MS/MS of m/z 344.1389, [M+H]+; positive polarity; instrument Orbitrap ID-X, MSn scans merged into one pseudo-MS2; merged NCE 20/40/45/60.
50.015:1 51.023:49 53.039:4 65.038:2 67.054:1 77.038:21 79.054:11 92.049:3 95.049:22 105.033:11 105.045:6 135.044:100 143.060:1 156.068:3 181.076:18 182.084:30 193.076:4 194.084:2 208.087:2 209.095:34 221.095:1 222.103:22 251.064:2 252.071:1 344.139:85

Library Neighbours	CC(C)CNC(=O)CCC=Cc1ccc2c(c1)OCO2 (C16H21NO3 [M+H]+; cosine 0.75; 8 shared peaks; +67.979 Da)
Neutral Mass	343.1321
Formula	C21H17N3O2
Smiles	c1cc(NCc2ccc3c(c2)OCO3)cc(-c2nc3ccccc3[nH]2)c1
Name	3-(1H-benzimidazol-2-yl)-N-(1,3-benzodioxol-5-ylmethyl)aniline
